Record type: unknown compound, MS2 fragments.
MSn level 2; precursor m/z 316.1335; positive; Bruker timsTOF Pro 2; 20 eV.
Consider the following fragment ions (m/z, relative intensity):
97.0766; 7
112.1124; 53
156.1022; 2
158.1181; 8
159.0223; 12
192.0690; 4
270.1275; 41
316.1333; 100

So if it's [M+H]+, the molecule itself is 316.1335 - 1.0073 = 315.1262 Da.
A 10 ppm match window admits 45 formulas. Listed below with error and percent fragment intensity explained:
C13H21N3O4S +3.0 ppm, 100%
C8H22ClN7O2S +5.7 ppm, 97%
C8H19F2N7O2S -8.5 ppm, 97%
Best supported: C13H21N3O4S, mass error +3.0 ppm, RDBE 5.
How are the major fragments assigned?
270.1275 C12H20N3O2S+, loss of formic acid (or H2O + CO) (CH2O2)
192.0690 C7H14NO3S+, loss of C6H8N2O
159.0223 C5H7N2O2S+, loss of C8H15NO2
158.1181 C8H16NO2+, loss of C5H6N2O2S
112.1124 C7H14N+, loss of C6H8N2O4S
97.0766 C5H9N2+, loss of C8H13NO4S
Substructures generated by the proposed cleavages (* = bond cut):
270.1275 *C1CCCCCCN1S(=O)(=O)c1c(C)n[nH]c1C
159.0223 *S(=O)(=O)c1c(C)n[nH]c1C
158.1181 *N1CCCCCCC1C(=O)O
112.1124 *C1CCCCCCN1*
Thus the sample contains 1-[(3,5-dimethyl-1H-pyrazol-4-yl)sulfonyl]azocane-2-carboxylic acid (C13H21N3O4S), drawn as Cc1n[nH]c(C)c1S(=O)(=O)N1CCCCCCC1C(=O)O.
